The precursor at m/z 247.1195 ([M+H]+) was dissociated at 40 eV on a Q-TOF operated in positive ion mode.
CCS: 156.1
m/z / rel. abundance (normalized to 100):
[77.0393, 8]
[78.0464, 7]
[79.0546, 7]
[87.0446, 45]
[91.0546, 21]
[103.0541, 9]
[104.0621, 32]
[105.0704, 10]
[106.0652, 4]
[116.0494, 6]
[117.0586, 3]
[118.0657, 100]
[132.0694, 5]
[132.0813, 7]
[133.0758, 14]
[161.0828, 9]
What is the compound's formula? C12H14N4O2
Top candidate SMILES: O(C)C(=O)CCn1nnc(-c2ccc(C)cc2)n1
